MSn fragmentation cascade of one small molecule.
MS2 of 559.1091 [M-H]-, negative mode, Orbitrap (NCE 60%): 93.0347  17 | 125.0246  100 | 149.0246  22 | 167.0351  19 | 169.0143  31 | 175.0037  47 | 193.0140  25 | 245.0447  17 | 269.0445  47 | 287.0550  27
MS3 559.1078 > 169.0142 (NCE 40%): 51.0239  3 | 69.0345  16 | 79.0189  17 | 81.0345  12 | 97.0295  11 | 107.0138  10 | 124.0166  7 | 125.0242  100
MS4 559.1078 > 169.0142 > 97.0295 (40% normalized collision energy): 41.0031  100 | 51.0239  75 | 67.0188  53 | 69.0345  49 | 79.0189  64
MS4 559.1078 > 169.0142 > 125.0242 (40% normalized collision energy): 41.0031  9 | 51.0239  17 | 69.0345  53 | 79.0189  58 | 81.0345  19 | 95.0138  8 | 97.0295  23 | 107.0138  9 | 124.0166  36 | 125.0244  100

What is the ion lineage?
C26H23O14- -(C19H18O9)-> C7H5O5- -(C2O3)-> C5H5O2-
C26H23O14- -(C19H18O9)-> C7H5O5- -(CO2)-> C6H5O3-
Formula: C26H24O14
Class: Organooxygen compounds / Carbohydrates and carbohydrate conjugates
Smiles: O=C(OC1C(c2c(O)cc(O)c(C(=O)c3ccc(O)cc3)c2O)OC(CO)C(O)C1O)c1cc(O)c(O)c(O)c1
